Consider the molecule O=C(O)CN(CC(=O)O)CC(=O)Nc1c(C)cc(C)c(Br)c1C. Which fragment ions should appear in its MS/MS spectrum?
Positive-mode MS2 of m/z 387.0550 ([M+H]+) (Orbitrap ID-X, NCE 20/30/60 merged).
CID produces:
42.0338 113 C2H4N+,
60.0442 228 C2H6NO+,
88.0390 473 C3H6NO2+,
118.0495 61 C4H8NO3+,
146.0443 1000 C5H8NO4+,
226.0223 242 C10H13BrN+,
283.0437 166 C12H16BrN2O+,
341.0489 145 C14H18BrN2O3+
